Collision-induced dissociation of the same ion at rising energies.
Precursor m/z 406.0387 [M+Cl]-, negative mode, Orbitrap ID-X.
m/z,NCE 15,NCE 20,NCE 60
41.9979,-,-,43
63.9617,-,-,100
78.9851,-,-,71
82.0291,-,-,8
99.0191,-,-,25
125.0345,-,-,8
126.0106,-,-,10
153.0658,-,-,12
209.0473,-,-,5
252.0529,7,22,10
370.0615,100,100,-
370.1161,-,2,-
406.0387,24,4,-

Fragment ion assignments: 41.9979 CNO-. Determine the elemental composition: C15H18ClN3O4S. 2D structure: O=C(CN1CCN(c2cccc(Cl)c2)C1=O)NC1CCS(=O)(=O)C1.
